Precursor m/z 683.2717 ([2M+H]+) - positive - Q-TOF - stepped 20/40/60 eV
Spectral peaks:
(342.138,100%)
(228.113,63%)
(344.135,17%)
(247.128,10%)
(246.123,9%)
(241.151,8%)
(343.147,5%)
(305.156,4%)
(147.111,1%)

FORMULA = C17H19N5OS
FRAGMENTS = 342.138 C17H20N5OS+; 228.113 C13H14N3O+
RDBE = 11
SMILES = Cc1nc(C(=O)N(C)c2nccs2)nn1-c1ccccc1C(C)C
